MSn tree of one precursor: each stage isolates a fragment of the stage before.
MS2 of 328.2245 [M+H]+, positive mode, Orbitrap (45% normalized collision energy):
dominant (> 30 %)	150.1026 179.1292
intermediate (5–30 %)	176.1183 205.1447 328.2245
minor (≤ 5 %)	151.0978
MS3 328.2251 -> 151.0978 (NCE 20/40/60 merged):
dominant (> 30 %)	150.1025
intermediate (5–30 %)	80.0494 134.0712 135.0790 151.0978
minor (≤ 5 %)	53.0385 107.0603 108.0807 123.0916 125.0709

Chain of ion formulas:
C17H26N7+ -(C10H15N3)-> C7H11N4+
Q: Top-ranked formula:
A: C17H25N7
Q: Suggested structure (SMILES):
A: CCNc1cc(C)nc(N2CCN(c3ncc(CC)cn3)CC2)n1
